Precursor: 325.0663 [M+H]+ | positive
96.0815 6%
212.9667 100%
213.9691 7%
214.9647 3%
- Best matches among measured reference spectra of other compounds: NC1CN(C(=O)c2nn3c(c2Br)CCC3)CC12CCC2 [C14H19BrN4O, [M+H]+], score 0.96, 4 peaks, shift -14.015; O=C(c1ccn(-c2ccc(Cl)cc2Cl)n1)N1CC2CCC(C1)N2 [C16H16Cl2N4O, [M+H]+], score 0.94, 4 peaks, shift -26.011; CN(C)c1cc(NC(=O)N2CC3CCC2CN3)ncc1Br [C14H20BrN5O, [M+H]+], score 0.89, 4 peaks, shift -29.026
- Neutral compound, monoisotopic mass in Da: 324.0586
- Best-fit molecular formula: C13H17BrN4O
- Assign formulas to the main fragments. 212.9667 C7H6BrN2O+; 96.0815 C6H10N+
- Groups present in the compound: amide, primary amine, pyrazole, aryl bromide
- Which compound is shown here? N-{1-aminospiro[2.3]hexan-5-yl}-3-bromo-4H,5H,6H-pyrrolo[1,2-b]pyrazole-2-carboxamide
- Proposed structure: NC1CC12CC(NC(=O)c1nn3c(c1Br)CCC3)C2
- Instrument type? Bruker timsTOF Pro 2
- Which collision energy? 40 eV
- CCS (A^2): 168.2
